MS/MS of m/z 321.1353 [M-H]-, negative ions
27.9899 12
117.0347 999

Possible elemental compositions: C18H18N4O2 (-1.2 ppm), C15H19FN4O3 (-4.8 ppm), C11H23FN6S2 (+5.0 ppm); 38 CHNOPSFCl formulas within 10 ppm. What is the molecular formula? C18H18N4O2. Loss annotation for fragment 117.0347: C10H12N4O. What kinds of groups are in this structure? amide; benzene ring; piperidine; furan. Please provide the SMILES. O=C(NC1CCCN(c2cccnn2)C1)c1coc2ccccc12. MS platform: Bruker timsTOF Pro 2. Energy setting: 60 eV. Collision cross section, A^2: 203.2.
